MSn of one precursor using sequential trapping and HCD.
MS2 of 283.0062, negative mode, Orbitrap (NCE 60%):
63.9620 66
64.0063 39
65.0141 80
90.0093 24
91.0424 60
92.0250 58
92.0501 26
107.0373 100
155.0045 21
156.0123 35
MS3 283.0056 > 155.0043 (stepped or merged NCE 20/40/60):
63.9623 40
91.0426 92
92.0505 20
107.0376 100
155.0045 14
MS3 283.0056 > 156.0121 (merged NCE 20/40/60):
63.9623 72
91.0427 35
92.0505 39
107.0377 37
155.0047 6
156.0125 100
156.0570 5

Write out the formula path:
C10H8ClN4O2S- -(C4H2ClN3)-> C6H6NO2S-
{"adduct": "[M-H]-", "formula": "C10H9ClN4O2S", "class": "Benzenesulfonamides", "smiles": "Nc1ccc(S(=O)(=O)Nc2cncc(Cl)n2)cc1", "name": "Sulfaclozine"}
